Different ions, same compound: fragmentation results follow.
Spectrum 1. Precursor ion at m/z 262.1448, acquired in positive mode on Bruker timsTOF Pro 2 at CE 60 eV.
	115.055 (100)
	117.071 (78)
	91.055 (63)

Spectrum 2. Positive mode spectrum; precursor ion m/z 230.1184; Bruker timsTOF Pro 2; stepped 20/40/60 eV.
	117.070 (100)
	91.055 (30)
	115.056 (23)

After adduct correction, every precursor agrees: 261.1375 from 262.1448 as [M+H]+, 261.1373 from 230.1184 as [M+H-CH3OH]+.
formula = C15H19NO3
fragments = from the [M+H-CH3OH]+ precursor, 117.070 C9H9+, 115.056 C9H7+, 91.055 C7H7+
smiles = CN(C(=O)C1CCc2ccccc21)C(C)C(=O)OC
